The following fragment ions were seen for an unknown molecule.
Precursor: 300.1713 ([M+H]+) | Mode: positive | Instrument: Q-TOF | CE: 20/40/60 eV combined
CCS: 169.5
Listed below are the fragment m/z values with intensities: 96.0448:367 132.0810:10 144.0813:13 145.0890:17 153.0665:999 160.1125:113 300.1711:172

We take [M+H]+, so the intact neutral weighs 300.1713 - 1.0073 = 299.1640 Da.
Elemental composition C17H21N3O2 (+2.2 ppm, RDBE 9), picked from 22 formulas within 10 ppm.
My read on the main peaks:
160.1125 C11H14N+, loss of C6H8N2O2
153.0665 C7H9N2O2+, loss of C10H13N
These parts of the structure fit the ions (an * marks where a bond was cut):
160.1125 *CN1c2ccccc2CC1(C)C
153.0665 *Cc1cn(C)c(=O)n(C)c1=O
Conclusion: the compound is Cn1cc(CN2c3ccccc3CC2(C)C)c(=O)n(C)c1=O, formula C17H21N3O2.
